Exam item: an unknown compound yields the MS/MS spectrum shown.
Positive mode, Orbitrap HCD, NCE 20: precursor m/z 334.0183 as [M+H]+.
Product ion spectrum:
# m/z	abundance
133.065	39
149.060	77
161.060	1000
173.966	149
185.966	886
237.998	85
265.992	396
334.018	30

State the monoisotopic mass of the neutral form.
333.0113
Determine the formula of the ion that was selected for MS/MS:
C14H13BrN3O2+
Assign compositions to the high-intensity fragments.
265.992 C10H9BrN3O+; 237.998 C9H9BrN3+; 185.966 C5H5BrN3+; 173.966 C4H5BrN3+; 161.060 C10H9O2+; 149.060 C9H9O2+; 133.065 C9H9O+
Propose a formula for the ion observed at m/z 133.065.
C9H9O+
Anyone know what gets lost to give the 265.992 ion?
C4H4O
Which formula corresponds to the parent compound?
C14H12BrN3O2
DBE:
10
Functional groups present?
aniline nitrogen; furan; pyrimidine; aryl bromide
Putative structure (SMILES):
C(CNc1ncc(Br)cn1)(c1ccco1)c1ccco1
